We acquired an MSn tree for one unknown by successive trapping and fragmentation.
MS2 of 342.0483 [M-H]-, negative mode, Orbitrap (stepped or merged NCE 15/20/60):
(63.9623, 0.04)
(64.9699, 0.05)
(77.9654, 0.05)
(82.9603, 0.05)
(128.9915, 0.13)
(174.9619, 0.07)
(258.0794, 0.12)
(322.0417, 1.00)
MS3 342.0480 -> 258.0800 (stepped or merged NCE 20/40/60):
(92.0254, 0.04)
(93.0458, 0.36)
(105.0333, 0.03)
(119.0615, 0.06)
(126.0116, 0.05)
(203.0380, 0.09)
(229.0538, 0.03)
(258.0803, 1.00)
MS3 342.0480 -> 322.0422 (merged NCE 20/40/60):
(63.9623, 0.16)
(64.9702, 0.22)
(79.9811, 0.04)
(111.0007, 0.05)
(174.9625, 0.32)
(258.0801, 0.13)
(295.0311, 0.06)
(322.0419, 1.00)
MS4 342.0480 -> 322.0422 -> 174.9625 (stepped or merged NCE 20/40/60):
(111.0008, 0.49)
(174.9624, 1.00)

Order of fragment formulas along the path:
C14H14ClFN3O2S- -(FH)-> C14H13ClN3O2S- -(C8H9N3)-> C6H4ClO2S-
Q: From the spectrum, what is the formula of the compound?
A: C14H15ClFN3O2S
Q: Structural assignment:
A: O=S(=O)(c1cc(Cl)ccc1F)N1CCCC(c2ncc[nH]2)C1
